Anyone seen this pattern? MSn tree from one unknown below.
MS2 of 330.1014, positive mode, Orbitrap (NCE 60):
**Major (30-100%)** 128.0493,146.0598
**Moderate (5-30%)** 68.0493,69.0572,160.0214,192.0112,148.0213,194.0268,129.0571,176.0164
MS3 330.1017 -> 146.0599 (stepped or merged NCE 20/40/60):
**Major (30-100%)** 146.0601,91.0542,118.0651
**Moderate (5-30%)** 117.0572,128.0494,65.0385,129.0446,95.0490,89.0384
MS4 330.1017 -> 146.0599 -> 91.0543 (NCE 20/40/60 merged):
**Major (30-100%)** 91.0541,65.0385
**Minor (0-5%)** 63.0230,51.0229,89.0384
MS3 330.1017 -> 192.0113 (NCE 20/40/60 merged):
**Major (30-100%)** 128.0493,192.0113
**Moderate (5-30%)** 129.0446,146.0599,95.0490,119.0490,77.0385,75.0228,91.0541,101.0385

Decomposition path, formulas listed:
C15H16N5O2S+ -(C6H10N4)-> C9H6NO2S+
{"adduct": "[M+H]+", "formula": "C15H15N5O2S", "smiles": "c1cnnn1C1CCN(S(=O)(=O)c2cccc3cccnc23)C1"}
